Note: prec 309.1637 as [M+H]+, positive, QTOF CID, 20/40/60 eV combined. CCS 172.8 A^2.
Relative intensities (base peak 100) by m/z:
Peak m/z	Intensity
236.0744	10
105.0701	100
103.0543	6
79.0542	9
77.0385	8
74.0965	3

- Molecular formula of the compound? C16H24N2O2S
- Molecule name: N-tert-butyl-2-(2-{[(4-methylphenyl)methyl]sulfanyl}acetamido)acetamide
- Output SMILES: Cc1ccc(CSCC(=O)NCC(=O)NC(C)(C)C)cc1
